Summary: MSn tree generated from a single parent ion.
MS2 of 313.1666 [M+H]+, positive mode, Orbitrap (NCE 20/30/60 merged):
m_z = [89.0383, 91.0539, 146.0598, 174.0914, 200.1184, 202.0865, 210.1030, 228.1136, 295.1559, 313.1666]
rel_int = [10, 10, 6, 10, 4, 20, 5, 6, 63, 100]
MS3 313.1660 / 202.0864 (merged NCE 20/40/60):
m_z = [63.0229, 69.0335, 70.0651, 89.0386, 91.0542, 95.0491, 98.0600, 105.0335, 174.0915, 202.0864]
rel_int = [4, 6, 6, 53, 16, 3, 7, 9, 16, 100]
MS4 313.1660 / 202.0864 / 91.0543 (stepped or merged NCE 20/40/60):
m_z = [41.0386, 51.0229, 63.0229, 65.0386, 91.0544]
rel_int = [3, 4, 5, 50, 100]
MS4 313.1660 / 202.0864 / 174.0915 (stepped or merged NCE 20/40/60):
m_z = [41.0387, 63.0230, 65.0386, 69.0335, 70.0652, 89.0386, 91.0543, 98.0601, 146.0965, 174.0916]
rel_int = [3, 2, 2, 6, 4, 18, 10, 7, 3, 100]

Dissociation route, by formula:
C17H21N4O2+, minus C5H9N3 gives C12H12NO2+, minus C5H5NO2 gives C7H7+
C17H21N4O2+, minus C5H9N3 gives C12H12NO2+, minus CO gives C11H12NO+
From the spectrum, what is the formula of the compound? C17H20N4O2
Which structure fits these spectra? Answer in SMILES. Cc1[nH]nc(NC(=O)c2ccc(CN3CCCC3=O)cc2)c1C
